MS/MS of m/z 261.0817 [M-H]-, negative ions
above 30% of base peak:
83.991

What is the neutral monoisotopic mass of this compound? 262.0888
Candidate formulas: C12H20ClO2P (+0.1 ppm), C12H14N4OS (+0.6 ppm), C8H17ClF2N2O3 (-2.3 ppm); 24 CHNOPSFCl formulas within 10 ppm
Provide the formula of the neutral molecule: C12H14N4OS
What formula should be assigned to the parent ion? C12H13N4OS-
Key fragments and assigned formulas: 83.991 C3H2NS-
Inferred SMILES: CC(NC(=O)c1cc(C2CC2)[nH]n1)c1nccs1
What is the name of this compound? 5-cyclopropyl-N-[(1S)-1-(1,3-thiazol-2-yl)ethyl]-1H-pyrazole-3-carboxamide
Instrument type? Bruker timsTOF Pro 2
Energy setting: 60 eV
Collision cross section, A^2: 186.5
